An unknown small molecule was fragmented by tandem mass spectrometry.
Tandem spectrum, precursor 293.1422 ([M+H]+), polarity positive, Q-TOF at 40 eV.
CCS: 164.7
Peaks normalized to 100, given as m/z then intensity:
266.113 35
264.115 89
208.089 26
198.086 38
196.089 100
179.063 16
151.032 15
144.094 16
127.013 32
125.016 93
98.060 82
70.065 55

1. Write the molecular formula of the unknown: C16H21ClN2O
2. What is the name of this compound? 2-[(2-chlorophenyl)methyl]-1-(pyrrolidine-3-carbonyl)pyrrolidine
3. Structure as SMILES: O=C(C1CCNC1)N1CCCC1Cc1ccccc1Cl
